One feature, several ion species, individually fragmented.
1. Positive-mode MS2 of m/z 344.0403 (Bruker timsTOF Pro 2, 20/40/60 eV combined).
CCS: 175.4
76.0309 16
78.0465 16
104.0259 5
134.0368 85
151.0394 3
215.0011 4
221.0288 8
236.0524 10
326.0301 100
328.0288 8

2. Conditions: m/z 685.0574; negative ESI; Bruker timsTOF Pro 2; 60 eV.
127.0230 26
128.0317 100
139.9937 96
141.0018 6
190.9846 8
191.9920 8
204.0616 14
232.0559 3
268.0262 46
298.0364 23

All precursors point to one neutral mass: 343.0330 from 344.0403 as [M+H]+, 343.0323 from 685.0574 as [2M-H]-.
Formula	C14H11F2NO5S
Fragments	from the [2M-H]- precursor, 141.0018 C6H5O2S-; 139.9937 C6H4O2S-; 128.0317 C6H4F2N-
Smiles	Fc1cc(NS(=O)(=O)c2ccc(OC)c(C(=O)O)c2)ccc1F
